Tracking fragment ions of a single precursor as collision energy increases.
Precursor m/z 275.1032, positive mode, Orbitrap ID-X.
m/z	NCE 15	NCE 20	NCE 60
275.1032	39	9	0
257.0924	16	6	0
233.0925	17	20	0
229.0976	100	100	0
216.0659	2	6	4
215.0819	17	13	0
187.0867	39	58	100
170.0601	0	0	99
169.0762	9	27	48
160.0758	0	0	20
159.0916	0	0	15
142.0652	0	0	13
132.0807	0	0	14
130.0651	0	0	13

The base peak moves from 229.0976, C13H13N2O2+, at the lowest energy to 187.0867, C11H11N2O+, at the highest.
1. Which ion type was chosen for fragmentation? [M+H]+
2. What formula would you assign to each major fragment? 257.0924 C14H13N2O3+, 233.0925 C12H13N2O3+, 229.0976 C13H13N2O2+, 215.0819 C12H11N2O2+, 187.0867 C11H11N2O+, 170.0601 C11H8NO+, 169.0762 C11H9N2+, 160.0758 C10H10NO+
3. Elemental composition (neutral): C14H14N2O4
4. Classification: Amino acids, peptides, and analogues
5. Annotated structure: c1cccc(=O)c2c(CC(NC(C)=O)C(=O)O)c[nH]c12
